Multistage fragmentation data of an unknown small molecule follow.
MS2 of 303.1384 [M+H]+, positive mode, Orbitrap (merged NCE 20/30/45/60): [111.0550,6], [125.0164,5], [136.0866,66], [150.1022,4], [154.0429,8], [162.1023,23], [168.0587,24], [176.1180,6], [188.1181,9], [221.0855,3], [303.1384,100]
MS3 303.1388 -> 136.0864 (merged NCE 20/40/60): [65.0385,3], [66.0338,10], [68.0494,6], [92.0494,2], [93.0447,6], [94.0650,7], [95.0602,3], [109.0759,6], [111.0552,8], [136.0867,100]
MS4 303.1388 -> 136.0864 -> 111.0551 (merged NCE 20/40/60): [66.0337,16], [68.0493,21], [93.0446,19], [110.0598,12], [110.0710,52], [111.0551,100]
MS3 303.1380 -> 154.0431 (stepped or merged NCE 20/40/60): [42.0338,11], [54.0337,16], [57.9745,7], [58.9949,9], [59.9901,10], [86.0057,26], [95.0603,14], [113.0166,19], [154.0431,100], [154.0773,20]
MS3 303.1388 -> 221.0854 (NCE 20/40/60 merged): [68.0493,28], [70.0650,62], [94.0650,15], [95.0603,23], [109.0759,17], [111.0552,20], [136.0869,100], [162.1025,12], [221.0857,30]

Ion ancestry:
C14H19N6S+ -(C7H9N3S)-> C7H10N3+
C14H19N6S+ -(C8H11N3)-> C6H8N3S+
{"formula": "C14H18N6S", "smiles": "n1ccc(C)nc1N1CCN(c2nnc(C3CC3)s2)CC1"}
